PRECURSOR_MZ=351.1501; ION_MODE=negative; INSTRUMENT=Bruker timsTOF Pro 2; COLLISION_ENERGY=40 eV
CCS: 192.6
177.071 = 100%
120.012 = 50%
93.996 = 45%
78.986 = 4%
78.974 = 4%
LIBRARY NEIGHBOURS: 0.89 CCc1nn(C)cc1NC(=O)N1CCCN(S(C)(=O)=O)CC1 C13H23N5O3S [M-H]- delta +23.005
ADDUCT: [M-H]-
FORMULA: C16H24N4O3S
RDBE: 7
GROUPS: sulfonamide, urea, pyridine, piperazine
SMILES: CC1CN(C(=O)NC(c2cccnc2)C2CC2)CCN1S(C)(=O)=O
